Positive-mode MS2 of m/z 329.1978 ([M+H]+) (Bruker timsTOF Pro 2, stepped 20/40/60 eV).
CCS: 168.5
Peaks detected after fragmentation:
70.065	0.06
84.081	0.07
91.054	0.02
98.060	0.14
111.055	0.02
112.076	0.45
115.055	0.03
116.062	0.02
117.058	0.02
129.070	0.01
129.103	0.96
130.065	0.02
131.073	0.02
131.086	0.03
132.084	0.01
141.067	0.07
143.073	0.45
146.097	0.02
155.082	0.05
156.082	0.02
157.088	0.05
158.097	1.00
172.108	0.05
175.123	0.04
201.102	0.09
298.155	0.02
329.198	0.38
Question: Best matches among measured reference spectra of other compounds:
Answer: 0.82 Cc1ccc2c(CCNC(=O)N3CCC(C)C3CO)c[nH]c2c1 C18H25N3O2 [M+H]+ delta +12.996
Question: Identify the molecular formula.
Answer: C18H24N4O2
Question: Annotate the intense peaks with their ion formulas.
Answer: 158.097 C11H12N+, 129.103 C6H13N2O+, 112.076 C6H10NO+
Question: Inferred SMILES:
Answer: Cc1cccc2c(CCNC(=O)NC3CCC(=O)N(C)C3)c[nH]c12
Question: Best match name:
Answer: 3-[2-(7-methyl-1H-indol-3-yl)ethyl]-1-(1-methyl-6-oxopiperidin-3-yl)urea
